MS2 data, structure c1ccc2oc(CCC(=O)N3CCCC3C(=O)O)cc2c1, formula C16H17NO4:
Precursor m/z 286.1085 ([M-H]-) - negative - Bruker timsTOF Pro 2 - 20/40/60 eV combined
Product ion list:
S, over 30%:
114.056
M, 5 to 30%:
143.050; 242.119; 286.108
W, up to 5%:
117.034; 136.077
CCS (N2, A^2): 172.7
